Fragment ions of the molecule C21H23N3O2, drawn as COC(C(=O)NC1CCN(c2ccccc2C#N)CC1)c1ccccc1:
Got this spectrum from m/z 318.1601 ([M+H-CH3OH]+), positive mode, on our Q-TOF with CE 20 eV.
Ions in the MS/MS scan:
185.1077	999
183.0927	601
318.1594	465
290.1664	155
290.1592	81
146.0975	49
157.0759	46
184.0853	27
143.1189	26
154.0421	21
